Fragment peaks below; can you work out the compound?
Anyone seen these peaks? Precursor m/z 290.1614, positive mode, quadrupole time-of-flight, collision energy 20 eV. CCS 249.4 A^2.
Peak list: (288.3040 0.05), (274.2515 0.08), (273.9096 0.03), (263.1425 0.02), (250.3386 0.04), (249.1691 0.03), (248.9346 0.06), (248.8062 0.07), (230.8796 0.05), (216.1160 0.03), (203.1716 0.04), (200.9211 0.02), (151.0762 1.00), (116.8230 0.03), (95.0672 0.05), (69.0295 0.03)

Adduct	[M+H]+
Formula	C14H19N5O2
Smiles	COc1ccc(OC)c(Cn2nnnc2N(C)C2CC2)c1
Name	N-cyclopropyl-1-[(2,5-dimethoxyphenyl)methyl]-N-methyl-1H-1,2,3,4-tetrazol-5-amine
